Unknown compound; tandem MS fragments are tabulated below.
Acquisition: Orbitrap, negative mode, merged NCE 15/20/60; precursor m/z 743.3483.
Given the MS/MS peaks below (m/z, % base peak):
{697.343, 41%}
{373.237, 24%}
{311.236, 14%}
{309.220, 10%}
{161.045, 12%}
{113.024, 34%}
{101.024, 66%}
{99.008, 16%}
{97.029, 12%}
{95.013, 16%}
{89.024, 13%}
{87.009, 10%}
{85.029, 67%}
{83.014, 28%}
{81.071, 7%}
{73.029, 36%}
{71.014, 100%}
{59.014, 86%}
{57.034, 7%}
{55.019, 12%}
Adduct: [M+HCOO]-
Formula: C35H54O14
Smiles: CC12CCC(OC3OC(CO)C(O)C(OC4OC(CO)C(O)C(O)C4O)C3O)CC1CCC1C2CCC2(C)C(=C3COC(=O)C3)CCC12O
